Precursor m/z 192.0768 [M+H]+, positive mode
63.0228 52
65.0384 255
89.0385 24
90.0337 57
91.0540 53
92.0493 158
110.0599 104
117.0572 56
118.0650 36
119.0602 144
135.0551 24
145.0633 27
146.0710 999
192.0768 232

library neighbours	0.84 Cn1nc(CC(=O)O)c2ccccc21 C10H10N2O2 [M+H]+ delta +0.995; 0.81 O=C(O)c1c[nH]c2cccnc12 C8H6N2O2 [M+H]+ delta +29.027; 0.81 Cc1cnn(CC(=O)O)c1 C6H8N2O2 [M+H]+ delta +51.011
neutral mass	191.0695
candidate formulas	C9H9N3O2 (+0.2 ppm)
formula	C9H9N3O2
rdbe	7
smiles	Cc1cnc2c(cnn2CC(=O)O)c1
instrument	Orbitrap ID-X, MSn scans merged into one pseudo-MS2
collision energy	NCE 20/30/40/60 merged
